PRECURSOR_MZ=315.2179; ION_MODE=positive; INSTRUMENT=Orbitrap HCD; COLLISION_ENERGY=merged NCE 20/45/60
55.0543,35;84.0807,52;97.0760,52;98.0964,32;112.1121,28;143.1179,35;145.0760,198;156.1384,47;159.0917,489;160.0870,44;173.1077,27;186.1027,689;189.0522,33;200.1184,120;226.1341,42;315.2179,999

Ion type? [M+H]+. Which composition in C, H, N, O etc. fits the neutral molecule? C18H26N4O. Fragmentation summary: 226.1341 C14H16N3+; 200.1184 C12H14N3+; 186.1027 C11H12N3+; 160.0870 C9H10N3+; 156.1384 C9H18NO+; 145.0760 C9H9N2+; 97.0760 C5H9N2+; 84.0807 C5H10N+. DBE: 8. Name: 2-methyl-1-[3-methyl-4-(6-methylquinazolin-4-yl)piperazin-1-yl]propan-2-ol. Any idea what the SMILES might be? CC(C)(O)CN1CCN(c2ncnc3ccc(C)cc23)C(C)C1.
